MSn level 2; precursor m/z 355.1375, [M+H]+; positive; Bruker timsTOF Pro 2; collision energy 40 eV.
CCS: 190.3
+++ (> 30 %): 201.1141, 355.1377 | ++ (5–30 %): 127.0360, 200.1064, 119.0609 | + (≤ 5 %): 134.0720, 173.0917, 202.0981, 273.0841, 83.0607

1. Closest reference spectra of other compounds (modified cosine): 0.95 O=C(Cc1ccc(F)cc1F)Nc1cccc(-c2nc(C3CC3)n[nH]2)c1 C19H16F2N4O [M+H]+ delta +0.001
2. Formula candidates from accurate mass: C19H16F2N4O (+2.8 ppm), C9H22F3N4O5P (+6.3 ppm), C14H19FN6O2S (+7.9 ppm), C10H20ClFN8O3 (-8.1 ppm); 83 CHNOPSFCl formulas within 10 ppm
3. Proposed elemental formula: C19H16F2N4O
4. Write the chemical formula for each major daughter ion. 127.0360 C7H5F2+
5. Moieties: amide; benzene ring; aryl fluoride
6. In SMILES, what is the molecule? c1(NC(=O)Cc2c(F)cccc2F)cccc(-c2nc(C3CC3)n[nH]2)c1
7. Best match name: N-[3-(3-cyclopropyl-1H-1,2,4-triazol-5-yl)phenyl]-2-(2,6-difluorophenyl)acetamide
